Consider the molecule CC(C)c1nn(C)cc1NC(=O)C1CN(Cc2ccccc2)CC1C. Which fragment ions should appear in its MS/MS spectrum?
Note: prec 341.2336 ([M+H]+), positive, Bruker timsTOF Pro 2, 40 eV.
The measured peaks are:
BIG PEAKS [> 30 %]: 91.055. MID-SIZE PEAKS [5–30 %]: 202.123,204.150. SMALL PEAKS [≤ 5 %]: 83.050,230.166,84.081,82.066,148.087.
Collision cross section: 191.3
